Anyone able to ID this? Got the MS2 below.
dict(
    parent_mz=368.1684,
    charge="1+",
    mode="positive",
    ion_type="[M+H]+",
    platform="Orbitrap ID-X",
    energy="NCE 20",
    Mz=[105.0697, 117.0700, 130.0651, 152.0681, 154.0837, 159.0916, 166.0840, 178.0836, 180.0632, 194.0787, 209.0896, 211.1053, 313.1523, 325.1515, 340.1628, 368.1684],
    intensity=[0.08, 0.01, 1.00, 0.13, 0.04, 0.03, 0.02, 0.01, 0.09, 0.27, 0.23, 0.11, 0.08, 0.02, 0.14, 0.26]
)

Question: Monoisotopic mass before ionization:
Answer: 367.1620
Question: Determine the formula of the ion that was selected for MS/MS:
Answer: C17H21F3N5O+
Question: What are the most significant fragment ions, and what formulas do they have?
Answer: 194.0787 C8H11F3NO+; 180.0632 C7H9F3NO+; 152.0681 C6H9F3N+
Question: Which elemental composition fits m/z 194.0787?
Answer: C8H11F3NO+
Question: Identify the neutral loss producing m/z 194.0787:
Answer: C9H10N4
Question: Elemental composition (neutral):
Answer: C17H20F3N5O
Question: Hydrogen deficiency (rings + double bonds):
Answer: 9
Question: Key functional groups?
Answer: amide; benzene ring; piperidine; trifluoromethyl
Question: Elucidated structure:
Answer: Cc1ccc(Cc2nnn(CC(=O)N3CCCC(C(F)(F)F)C3)n2)cc1
